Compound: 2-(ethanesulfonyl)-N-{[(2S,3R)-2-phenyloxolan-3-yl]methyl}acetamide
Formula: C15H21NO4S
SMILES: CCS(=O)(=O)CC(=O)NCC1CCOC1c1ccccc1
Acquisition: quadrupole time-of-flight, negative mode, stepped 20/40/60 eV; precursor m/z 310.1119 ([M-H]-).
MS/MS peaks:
78.987 100
310.113 71
107.018 66
63.963 21
218.118 6
77.979 2
Collision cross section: 174.6
